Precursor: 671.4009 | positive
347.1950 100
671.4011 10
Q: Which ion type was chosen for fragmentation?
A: [2M+Na]+
Q: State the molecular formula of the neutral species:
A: C17H28N2O4
Q: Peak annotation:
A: 347.1950 C17H28N2NaO4+
Q: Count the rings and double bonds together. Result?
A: 5
Q: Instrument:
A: Bruker timsTOF Pro 2
Q: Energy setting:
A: 20 eV
Q: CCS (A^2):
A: 251.5
